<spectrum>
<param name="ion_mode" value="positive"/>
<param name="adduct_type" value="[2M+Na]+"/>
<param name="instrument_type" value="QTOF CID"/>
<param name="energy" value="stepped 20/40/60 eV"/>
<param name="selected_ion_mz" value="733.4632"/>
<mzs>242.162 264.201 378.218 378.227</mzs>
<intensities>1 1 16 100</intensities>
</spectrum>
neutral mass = 355.2372
formula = C20H29N5O
fragments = 378.227 C20H29N5NaO+
smiles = CCCN(CC)c1ccc(C(=O)N2CCCC(c3nccn3C)C2)cn1
name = N-ethyl-5-[3-(1-methyl-1H-imidazol-2-yl)piperidine-1-carbonyl]-N-propylpyridin-2-amine
